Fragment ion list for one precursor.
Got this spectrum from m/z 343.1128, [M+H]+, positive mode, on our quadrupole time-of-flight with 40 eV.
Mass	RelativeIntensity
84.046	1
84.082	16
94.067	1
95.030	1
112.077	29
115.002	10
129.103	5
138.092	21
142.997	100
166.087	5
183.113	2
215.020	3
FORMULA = C15H19FN2O4S
SMILES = NC(=O)C1CCN(C(=O)CCS(=O)(=O)c2ccc(F)cc2)CC1
NAME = 1-[3-(4-fluorobenzenesulfonyl)propanoyl]piperidine-4-carboxamide
